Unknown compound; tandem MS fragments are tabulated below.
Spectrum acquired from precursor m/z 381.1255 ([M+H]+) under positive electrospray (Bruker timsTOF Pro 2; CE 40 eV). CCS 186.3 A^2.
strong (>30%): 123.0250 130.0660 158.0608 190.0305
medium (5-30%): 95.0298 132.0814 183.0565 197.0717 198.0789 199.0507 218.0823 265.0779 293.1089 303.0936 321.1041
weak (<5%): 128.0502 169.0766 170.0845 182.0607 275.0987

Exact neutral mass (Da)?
380.1172
The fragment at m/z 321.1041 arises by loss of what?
C2H4O2
What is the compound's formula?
C21H17FN2O4
What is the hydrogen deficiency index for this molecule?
14
Known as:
methyl 1-[5-(4-fluorophenyl)-1,2-oxazole-3-carbonyl]-1,2,3,4-tetrahydroquinoline-4-carboxylate
Assigned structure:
COC(=O)C1CCN(C(=O)c2cc(-c3ccc(F)cc3)on2)c2ccccc21
